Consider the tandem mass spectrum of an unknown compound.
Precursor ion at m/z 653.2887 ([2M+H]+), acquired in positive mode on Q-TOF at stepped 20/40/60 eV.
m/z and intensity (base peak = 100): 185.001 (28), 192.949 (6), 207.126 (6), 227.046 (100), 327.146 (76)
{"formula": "C16H23ClN2O3", "smiles": "COc1cc(C(=O)N2CCCNCC2)cc(Cl)c1OC(C)C", "name": "1-[3-chloro-5-methoxy-4-(propan-2-yloxy)benzoyl]-1,4-diazepane"}
